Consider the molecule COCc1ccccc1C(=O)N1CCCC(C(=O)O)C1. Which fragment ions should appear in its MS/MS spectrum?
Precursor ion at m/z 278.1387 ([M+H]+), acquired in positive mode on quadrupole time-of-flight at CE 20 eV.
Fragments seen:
149.0601	999	C9H9O2+
246.1129	798	C14H16NO3+
119.0498	57	C8H7O+
278.1393	35	C15H20NO4+
